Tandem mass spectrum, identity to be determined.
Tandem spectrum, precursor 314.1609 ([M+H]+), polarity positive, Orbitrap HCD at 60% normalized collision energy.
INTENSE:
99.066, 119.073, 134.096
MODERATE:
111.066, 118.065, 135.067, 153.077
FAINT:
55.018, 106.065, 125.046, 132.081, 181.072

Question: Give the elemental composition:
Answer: C16H19N5O2
Question: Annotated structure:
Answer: CCc1ccccc1N1CC(C(=O)Nc2n[nH]c(C)n2)CC1=O
